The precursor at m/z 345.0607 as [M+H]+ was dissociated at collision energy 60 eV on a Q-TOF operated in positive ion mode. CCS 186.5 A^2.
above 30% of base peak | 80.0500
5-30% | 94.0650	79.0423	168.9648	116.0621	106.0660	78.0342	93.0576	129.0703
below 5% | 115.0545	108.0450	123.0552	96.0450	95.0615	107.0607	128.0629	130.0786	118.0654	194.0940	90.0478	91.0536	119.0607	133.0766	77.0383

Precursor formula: C17H18BrN2O+. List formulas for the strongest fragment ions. 168.9648 C7H6Br+; 129.0703 C10H9+; 116.0621 C9H8+; 94.0650 C6H8N+; 93.0576 C6H7N+; 80.0500 C5H6N+; 79.0423 C5H5N+; 78.0342 C5H4N+. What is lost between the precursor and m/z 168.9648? C10H12N2O. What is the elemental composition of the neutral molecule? C17H17BrN2O. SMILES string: O=C(c1ccncc1)N1CCC(c2ccc(Br)cc2)CC1.
